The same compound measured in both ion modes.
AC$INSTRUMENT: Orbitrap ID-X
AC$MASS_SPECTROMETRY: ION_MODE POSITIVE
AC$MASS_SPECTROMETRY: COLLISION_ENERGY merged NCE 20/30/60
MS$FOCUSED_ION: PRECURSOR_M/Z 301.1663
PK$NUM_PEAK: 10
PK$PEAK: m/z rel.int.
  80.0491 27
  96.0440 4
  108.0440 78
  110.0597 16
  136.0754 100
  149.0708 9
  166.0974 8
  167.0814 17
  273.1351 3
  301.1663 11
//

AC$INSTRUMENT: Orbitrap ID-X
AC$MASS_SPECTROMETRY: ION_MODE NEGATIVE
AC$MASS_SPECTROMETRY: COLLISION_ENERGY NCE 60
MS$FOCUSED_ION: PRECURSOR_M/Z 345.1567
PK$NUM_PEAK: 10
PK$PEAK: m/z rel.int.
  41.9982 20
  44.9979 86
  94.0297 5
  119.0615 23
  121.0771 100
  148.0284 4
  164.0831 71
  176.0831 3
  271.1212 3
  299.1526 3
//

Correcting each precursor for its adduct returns 300.1590 from 301.1663 as [M+H]+; 300.1585 from 345.1567 as [M+HCOO]-.
- Based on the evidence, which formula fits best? C16H20N4O2
- Major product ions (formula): from the [M+H]+ precursor, 167.0814 C8H11N2O2+, 136.0754 C8H10NO+, 110.0597 C6H8NO+, 108.0440 C6H6NO+, 80.0491 C5H6N+
- Molecular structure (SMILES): CCOc1ncccc1CNC(=O)c1n[nH]c2c1CCCC2
- Compound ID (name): N-[(2-ETHOXYPYRIDIN-3-YL)METHYL]-4,5,6,7-TETRAHYDRO-1H-INDAZOLE-3-CARBOXAMIDE
